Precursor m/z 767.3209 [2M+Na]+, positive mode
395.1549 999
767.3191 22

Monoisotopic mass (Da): 372.1649. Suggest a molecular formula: C21H22F2N2O2. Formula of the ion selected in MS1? C42H44F4N4NaO4+. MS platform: Bruker timsTOF Pro 2. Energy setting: 20 eV. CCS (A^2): 262.0.
